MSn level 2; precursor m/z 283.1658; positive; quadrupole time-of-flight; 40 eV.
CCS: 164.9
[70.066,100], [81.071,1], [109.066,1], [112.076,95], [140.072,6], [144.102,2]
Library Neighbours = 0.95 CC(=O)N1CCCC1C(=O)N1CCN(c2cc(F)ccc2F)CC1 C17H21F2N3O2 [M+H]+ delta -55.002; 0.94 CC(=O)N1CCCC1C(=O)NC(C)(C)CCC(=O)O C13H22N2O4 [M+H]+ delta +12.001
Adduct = [M+H]+
Candidate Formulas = C14H28ClFS (+0.3 ppm), C14H22N2O4 (+2.0 ppm), C11H26N2O4S (-9.9 ppm); 18 CHNOPSFCl formulas within 10 ppm
Formula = C14H22N2O4
Smiles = CC(=O)N1CCCC1C(=O)NC1CCC(C(=O)O)CC1
